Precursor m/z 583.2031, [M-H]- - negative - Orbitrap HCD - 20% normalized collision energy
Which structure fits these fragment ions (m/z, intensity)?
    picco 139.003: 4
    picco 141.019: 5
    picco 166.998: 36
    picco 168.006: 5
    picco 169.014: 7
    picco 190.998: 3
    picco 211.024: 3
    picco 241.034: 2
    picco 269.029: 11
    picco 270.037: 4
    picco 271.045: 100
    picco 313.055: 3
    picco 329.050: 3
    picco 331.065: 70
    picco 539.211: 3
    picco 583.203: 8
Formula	C27H36O14
Smiles	CC(C)(O)C=C1C(=O)C(C)(C)C(=O)C(C)(C)C1(O)OC1OC(COC(=O)c2cc(O)c(O)c(O)c2)C(O)C(O)C1O
